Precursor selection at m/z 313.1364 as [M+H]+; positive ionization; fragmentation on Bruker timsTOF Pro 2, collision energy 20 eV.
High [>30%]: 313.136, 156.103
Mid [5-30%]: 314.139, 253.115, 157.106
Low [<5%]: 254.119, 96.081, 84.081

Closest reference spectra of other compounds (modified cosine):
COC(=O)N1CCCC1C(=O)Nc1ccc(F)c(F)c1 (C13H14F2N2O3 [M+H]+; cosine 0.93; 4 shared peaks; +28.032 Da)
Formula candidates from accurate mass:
C15H18F2N2O3 (+1.8 ppm), C12H23Cl2FN4 (+2.4 ppm), C13H20F4N2S (+2.5 ppm), C15H21ClF4 (+7.5 ppm), C13H18ClFN6 (+8.2 ppm); 40 CHNOPSFCl formulas within 10 ppm
Formula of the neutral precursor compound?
C15H18F2N2O3
Structure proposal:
C1CCC(C(=O)Nc2cc(F)cc(F)c2)N(CCC(=O)O)C1
Name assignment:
3-{2-[(3,5-difluorophenyl)carbamoyl]piperidin-1-yl}propanoic acid
